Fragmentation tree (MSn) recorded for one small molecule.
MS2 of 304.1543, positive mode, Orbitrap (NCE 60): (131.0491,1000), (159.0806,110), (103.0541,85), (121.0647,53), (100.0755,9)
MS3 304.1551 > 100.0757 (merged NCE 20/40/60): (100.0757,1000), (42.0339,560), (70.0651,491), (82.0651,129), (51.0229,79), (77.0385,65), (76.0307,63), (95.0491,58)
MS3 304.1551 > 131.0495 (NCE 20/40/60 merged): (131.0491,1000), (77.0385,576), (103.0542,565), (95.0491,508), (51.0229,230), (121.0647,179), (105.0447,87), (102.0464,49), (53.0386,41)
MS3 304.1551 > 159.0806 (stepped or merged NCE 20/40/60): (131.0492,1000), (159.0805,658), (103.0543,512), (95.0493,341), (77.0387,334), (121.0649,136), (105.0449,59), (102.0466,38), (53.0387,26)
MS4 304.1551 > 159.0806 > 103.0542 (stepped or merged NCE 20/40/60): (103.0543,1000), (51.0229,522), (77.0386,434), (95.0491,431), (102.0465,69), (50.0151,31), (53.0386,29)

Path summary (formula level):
C17H22NO4+ -(C12H12O3)-> C5H10NO+
C17H22NO4+ -(C8H15NO3)-> C9H7O+
C17H22NO4+ -(C6H11NO3)-> C11H11O+ -(C3H4O)-> C8H7+
Ionized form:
[M+H]+
Which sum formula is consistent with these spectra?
C17H21NO4
Give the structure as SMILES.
O=C(NC1(C(=O)O)CCOCC1)c1ccc(C2CCC2)cc1
